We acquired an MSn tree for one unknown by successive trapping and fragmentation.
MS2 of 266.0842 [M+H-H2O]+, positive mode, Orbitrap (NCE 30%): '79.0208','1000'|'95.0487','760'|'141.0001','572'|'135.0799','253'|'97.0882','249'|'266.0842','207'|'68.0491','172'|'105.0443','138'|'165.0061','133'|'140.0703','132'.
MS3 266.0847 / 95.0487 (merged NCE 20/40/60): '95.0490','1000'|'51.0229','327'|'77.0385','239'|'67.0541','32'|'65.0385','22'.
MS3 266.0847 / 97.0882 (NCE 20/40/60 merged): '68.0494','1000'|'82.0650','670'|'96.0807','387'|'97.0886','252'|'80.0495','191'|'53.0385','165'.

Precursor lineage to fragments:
C13H16NO3S+, minus C7H9NO2S gives C6H7O+
C13H16NO3S+, minus C7H5O3S gives C6H11N+
1. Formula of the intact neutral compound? C13H17NO4S
2. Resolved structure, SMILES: O=C(O)CC1CCCN(S(=O)(=O)c2ccccc2)C1
